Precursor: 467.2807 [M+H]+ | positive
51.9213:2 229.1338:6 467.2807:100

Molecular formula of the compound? C30H34N4O
Which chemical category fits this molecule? Organoheterocyclic compounds > Diazinanes > Piperazines
Structure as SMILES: N#Cc1ccc(CNC(=O)CCCCCN2CCN(c3ccccc3-c3ccccc3)CC2)cc1
Identified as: 4-(1,1'-Biphenyl)-2-yl-N-((4-cyanophenyl)methyl)-1-piperazinehexanamide
Which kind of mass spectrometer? Orbitrap ID-X
Which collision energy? NCE 20
